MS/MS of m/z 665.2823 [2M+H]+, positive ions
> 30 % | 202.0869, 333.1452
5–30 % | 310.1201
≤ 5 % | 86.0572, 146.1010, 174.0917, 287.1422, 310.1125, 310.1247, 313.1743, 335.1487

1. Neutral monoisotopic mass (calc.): 332.1372
2. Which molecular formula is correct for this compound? C17H20N2O5
3. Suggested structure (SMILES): O=C(O)C1COCCN1C(=O)c1ccc(CN2CCCC2=O)cc1
4. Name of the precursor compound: 4-{4-[(2-oxopyrrolidin-1-yl)methyl]benzoyl}morpholine-3-carboxylic acid
5. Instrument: Bruker timsTOF Pro 2
6. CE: 20/40/60 eV combined
7. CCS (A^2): 250.1
